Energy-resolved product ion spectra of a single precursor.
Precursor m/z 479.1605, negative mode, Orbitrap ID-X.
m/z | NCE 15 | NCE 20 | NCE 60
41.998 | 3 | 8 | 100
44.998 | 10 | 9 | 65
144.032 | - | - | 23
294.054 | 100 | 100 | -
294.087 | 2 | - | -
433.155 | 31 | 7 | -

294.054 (C12H12N3O4S-) dominates at low energy and 41.998 (CNO-) at high energy.
- Precursor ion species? [M+HCOO]-
- Main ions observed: 433.155 C20H25N4O5S-, 294.054 C12H12N3O4S-, 41.998 CNO-
- Molecular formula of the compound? C20H26N4O5S
- Report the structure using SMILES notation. CC1CCC(NC(=O)c2nnc(-c3ccc(S(=O)(=O)N4CCOCC4)cc3)o2)CC1
- What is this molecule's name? N-(4-METHYLCYCLOHEXYL)-5-[4-(MORPHOLINE-4-SULFONYL)PHENYL]-1,3,4-OXADIAZOLE-2-CARBOXAMIDE
